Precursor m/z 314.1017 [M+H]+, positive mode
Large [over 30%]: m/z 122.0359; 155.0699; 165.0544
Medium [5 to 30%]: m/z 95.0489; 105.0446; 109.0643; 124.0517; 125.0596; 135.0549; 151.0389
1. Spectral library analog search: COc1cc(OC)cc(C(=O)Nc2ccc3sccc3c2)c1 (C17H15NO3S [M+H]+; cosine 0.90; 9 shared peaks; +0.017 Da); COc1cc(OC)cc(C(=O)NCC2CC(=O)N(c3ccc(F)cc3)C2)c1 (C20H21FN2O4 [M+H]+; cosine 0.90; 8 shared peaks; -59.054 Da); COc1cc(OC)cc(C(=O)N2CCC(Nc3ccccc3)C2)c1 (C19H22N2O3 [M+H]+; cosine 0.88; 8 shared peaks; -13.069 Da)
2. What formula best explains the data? C17H15NO5
3. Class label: Organoheterocyclic compounds > Isocoumarans
4. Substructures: lactone; amide; methoxy; benzene ring
5. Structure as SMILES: c1c(OC)cc(OC)cc1C(=O)Nc1ccc2c(c1)COC2=O
6. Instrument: Orbitrap ID-X
7. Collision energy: 60% (normalized)
